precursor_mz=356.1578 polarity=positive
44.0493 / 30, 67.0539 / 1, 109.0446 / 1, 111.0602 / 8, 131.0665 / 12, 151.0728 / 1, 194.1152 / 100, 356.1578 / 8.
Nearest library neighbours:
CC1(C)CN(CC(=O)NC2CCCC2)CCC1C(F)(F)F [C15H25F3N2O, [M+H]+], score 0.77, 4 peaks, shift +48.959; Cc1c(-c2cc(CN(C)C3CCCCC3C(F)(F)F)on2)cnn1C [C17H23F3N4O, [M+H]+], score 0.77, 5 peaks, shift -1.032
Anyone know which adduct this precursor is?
[M+H]+
Molecular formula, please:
C17H20F3N3O2
Annotate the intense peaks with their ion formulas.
194.1152 C9H15F3N+; 131.0665 C7H9F2+; 44.0493 C2H6N+
Propose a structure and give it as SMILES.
CN(Cc1nnc(-c2ccccc2O)o1)C1CCC(C(F)(F)F)CC1
MS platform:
Orbitrap ID-X
Which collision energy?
NCE 15/20/60 merged
